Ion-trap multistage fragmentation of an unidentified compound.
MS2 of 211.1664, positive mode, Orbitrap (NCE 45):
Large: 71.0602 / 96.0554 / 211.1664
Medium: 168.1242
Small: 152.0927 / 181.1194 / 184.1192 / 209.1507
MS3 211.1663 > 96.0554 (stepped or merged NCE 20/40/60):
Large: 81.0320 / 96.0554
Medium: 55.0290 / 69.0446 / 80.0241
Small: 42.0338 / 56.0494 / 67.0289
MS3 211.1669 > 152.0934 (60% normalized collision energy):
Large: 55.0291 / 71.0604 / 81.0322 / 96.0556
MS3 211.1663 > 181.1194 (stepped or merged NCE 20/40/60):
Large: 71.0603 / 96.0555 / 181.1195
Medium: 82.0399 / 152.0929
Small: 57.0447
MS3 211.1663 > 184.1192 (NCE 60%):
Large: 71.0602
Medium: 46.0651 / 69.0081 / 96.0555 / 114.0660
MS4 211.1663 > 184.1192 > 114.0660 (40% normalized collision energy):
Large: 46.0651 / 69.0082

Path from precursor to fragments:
C9H19N6+ -(C3H9N)-> C6H10N5+
C9H19N6+ -(C2H6)-> C7H13N6+
Question: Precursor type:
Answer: [M+H]+
Question: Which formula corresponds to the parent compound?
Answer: C9H18N6
Question: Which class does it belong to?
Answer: Amines
Question: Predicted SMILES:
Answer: CN(C)c1nc(N(C)C)nc(N(C)C)n1
Question: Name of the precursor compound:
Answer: altretamine
